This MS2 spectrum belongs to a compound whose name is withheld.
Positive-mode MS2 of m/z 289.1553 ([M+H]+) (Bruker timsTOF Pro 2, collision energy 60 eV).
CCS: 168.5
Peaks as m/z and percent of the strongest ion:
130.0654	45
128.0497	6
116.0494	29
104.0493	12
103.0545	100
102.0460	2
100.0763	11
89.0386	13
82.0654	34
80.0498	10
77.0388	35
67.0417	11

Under [M+H]+, neutral M equals 289.1553 - 1.0073 = 288.1480 Da.
Taking C16H20N2O3 from the 20 candidates at 10 ppm (+2.2 ppm error, RDBE 8).
Diagnostic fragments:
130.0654 C9H8N+, loss of C7H13NO3
116.0494 C8H6N+, loss of C8H15NO3
104.0493 C7H6N+, loss of C9H15NO3
103.0545 C8H7+, loss of C8H14N2O3
100.0763 C5H10NO+, loss of C11H11NO2
89.0386 C7H5+, loss of C9H16N2O3
82.0654 C5H8N+, loss of C11H13NO3
77.0388 C6H5+, loss of C10H16N2O3; phenyl
67.0417 C4H5N+, loss of C12H16NO3
Rough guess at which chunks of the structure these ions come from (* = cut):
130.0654 *CCc1ccc(C#N)cc1
116.0494 *Cc1ccc(C#N)cc1
104.0493 *c1ccc(C#N)cc1
103.0545 *CCc1ccc(*)cc1
So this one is 4-{3-[(2S,4R)-2-(hydroxymethyl)-4-methoxypyrrolidin-1-yl]-3-oxopropyl}benzonitrile, C16H20N2O3, with SMILES COC1CC(CO)N(C(=O)CCc2ccc(C#N)cc2)C1.
